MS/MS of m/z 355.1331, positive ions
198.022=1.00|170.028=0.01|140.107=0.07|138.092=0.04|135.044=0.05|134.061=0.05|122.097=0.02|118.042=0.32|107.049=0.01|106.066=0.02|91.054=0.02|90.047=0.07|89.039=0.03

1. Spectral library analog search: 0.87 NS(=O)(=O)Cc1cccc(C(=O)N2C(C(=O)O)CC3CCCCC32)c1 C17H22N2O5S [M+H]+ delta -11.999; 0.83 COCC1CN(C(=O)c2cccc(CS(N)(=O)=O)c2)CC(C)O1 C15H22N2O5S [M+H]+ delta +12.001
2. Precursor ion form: [M+H]+
3. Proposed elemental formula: C16H22N2O5S
4. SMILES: NS(=O)(=O)Cc1cccc(C(=O)N2CCCCC2CCC(=O)O)c1
5. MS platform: Bruker timsTOF Pro 2
6. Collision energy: 40 eV
7. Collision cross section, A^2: 179.7
